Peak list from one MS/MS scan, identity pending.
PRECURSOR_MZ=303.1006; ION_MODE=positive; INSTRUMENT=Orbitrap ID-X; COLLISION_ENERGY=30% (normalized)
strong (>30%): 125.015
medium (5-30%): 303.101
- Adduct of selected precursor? [M+H]+
- MONOISOTOPIC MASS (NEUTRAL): 302.0934
- Which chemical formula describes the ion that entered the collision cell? C15H16ClN4O+
- What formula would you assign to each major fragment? 125.015 C7H6Cl+
- Which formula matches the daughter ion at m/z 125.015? C7H6Cl+
- Which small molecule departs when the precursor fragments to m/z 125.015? C8H10N4O
- What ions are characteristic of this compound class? 125.015 = chlorobenzyl
- Which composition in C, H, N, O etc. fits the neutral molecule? C15H15ClN4O
- DBE: 10
- Please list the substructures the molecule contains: benzene ring, aryl chloride
- Predicted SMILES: n1nc2c(=O)n(Cc3ccc(Cl)cc3)ccn2c1CCC
